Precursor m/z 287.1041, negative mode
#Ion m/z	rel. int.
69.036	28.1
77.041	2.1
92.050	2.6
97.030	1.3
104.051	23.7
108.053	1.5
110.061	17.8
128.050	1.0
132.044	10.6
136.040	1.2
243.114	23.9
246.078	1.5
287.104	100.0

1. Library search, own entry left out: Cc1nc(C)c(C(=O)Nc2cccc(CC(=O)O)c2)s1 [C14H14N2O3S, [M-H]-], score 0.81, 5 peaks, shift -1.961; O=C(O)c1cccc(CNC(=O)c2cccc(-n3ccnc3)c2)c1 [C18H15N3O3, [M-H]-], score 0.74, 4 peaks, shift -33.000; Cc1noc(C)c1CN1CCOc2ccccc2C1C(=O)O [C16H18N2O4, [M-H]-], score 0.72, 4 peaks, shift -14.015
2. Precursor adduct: [M-H]-
3. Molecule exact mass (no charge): 288.1110
4. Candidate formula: C15H16N2O4
5. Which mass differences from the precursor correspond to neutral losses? CO2 (carbon dioxide) to 243.114
6. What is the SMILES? Cc1noc(C)c1CC(=O)NCc1cccc(C(=O)O)c1
7. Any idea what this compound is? 3-{[2-(3,5-dimethyl-1,2-oxazol-4-yl)acetamido]methyl}benzoic acid
8. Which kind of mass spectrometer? Bruker timsTOF Pro 2
9. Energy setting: 20/40/60 eV combined
10. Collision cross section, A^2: 172.6
